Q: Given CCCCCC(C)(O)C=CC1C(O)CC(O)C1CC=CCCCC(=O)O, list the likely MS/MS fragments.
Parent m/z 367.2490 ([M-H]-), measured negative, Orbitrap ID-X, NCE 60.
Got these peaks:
41.0031 -- 0.81; 43.0187 -- 0.78; 59.0136 -- 0.81; 69.0345 -- 0.28; 71.0137 -- 0.31; 83.0501 -- 1.00; 97.0659 -- 0.19; 111.0817 -- 0.29; 113.0972 -- 0.30; 165.1287 -- 0.20
171.1029 -- 0.22; 179.1444 -- 0.16
